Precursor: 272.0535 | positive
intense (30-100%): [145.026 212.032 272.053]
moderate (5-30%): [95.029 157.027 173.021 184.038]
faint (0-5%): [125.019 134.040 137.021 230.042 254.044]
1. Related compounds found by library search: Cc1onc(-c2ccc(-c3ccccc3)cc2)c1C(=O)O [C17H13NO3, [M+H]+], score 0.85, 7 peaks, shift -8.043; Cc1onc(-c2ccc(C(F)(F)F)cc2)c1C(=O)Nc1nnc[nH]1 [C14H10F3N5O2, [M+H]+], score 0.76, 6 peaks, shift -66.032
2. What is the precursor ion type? [M+H]+
3. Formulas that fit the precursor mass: C8H14ClNO7 (+1.3 ppm), C12H8F3NO3 (+2.2 ppm), C9H15ClFNO3S (+6.3 ppm), C14H9NO5 (-6.8 ppm); 30 CHNOPSFCl formulas within 10 ppm
4. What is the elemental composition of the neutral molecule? C12H8F3NO3
5. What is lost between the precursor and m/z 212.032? C2H4O2
6. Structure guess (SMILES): Cc1onc(-c2ccc(C(F)(F)F)cc2)c1C(=O)O
7. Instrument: Bruker timsTOF Pro 2
8. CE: stepped 20/40/60 eV
9. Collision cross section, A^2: 155.3
